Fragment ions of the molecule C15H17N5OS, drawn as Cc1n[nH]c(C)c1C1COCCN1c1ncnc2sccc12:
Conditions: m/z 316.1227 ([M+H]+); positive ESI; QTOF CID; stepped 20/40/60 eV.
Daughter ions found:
96.9986 26
110.0845 29 C6H10N2+
123.0923 25 C7H11N2+
124.0100 164
135.0018 183 C6H3N2S+
139.0871 196 C7H11N2O+
164.0284 52 C7H6N3S+
176.0281 33 C8H6N3S+
178.0440 999 C8H8N3S+
192.0594 21 C9H10N3S+
220.0549 302 C10H10N3OS+
316.1228 672 C15H18N5OS+
Collision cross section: 172.3
